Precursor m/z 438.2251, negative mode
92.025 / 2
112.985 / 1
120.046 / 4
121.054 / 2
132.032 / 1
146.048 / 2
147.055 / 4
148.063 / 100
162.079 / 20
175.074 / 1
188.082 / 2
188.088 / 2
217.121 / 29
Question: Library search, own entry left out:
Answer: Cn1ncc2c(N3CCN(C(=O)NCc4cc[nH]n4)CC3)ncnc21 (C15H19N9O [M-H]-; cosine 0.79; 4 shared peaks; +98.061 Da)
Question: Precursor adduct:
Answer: [M+HCOO]-
Question: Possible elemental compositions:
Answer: C20H31N3O5 (+1.3 ppm), C21H27N7O (-2.1 ppm), C23H30F3NO (-2.7 ppm), C15H31F4N3O4 (+4.6 ppm); 48 CHNOPSFCl formulas within 10 ppm
Question: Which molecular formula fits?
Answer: C21H27N7O
Question: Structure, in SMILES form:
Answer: Cc1cc(C)cc(C(C)NC(=O)N2CCN(c3ncnc4c3cnn4C)CC2)c1
Question: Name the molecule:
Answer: N-[1-(3,5-dimethylphenyl)ethyl]-4-{1-methyl-1H-pyrazolo[3,4-d]pyrimidin-4-yl}piperazine-1-carboxamide
Question: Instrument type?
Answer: Bruker timsTOF Pro 2
Question: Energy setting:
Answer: 60 eV
Question: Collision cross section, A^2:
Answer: 212.9
